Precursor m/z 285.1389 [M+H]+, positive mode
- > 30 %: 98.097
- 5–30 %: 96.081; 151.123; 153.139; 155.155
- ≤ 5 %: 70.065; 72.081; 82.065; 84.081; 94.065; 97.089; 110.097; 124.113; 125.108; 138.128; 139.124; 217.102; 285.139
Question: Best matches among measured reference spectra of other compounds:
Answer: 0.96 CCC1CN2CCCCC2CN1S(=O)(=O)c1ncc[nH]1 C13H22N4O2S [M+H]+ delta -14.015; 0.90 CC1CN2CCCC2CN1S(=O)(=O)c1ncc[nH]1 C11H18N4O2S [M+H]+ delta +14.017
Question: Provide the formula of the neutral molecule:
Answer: C12H20N4O2S
Question: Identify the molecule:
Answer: 2-({3-methyl-octahydro-1H-pyrido[1,2-a]pyrazin-2-yl}sulfonyl)-1H-imidazole
Question: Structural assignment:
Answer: CC1CN2CCCCC2CN1S(=O)(=O)c1ncc[nH]1
Question: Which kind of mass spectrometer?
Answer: Bruker timsTOF Pro 2
Question: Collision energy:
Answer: 40 eV
Question: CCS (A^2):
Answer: 157.6
